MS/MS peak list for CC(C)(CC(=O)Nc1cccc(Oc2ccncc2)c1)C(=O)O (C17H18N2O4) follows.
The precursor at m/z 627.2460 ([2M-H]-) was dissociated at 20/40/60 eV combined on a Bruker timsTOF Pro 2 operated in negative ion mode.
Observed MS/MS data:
strong (>30%): 313.1194 185.0724
medium (5-30%): 127.0403 295.1087
weak (<5%): 269.1303 94.0307
CCS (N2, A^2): 248.1
